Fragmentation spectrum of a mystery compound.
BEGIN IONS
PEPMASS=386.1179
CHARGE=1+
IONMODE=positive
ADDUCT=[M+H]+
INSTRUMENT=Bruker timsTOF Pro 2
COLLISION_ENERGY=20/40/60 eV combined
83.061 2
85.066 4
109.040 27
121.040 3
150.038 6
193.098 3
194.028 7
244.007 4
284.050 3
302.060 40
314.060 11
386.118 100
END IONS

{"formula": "C19H19N3O4S", "smiles": "Cc1c(C(=O)Nc2ccc3sc(C(=O)O)cc3c2)cnn1C1CCOCC1"}
